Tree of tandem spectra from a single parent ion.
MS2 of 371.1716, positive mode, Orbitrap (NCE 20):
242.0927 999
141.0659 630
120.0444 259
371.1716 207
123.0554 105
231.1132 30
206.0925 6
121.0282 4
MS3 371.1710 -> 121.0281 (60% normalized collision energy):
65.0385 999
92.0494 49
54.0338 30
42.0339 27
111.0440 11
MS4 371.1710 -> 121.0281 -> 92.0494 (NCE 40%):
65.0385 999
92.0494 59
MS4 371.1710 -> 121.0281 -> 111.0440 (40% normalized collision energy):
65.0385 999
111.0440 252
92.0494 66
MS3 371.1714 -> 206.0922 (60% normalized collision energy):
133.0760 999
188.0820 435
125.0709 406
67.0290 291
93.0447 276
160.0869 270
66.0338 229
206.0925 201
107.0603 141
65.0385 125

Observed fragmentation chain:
C19H23N4O4+ -(C12H18N4O2)-> C7H5O2+
adduct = [M+H]+
formula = C19H22N4O4
smiles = Cc1cc(C(=O)Nc2ccc(C(=O)N3CCC(C(=O)O)CC3)cc2)nn1C
